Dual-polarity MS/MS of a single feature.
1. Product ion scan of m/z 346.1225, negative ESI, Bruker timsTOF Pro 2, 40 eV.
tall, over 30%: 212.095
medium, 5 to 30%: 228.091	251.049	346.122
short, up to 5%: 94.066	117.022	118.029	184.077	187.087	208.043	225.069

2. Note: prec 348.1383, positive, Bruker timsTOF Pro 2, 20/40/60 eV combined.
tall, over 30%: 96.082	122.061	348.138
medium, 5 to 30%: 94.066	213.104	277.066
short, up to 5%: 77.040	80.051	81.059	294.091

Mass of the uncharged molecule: 347.1298 from 346.1225 as [M-H]-; 347.1310 from 348.1383 as [M+H]+.
- Molecular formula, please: C17H21N3O3S
- MS2 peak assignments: from the [M-H]- precursor, 251.049 C11H11N2O3S-, 212.095 C13H12N2O-, 208.043 C10H10NO2S-, 94.066 C6H8N-
- Molecular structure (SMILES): Cc1ccc(C(=O)Nc2ccc(S(=O)(=O)NCC3CC3)cc2)n1C
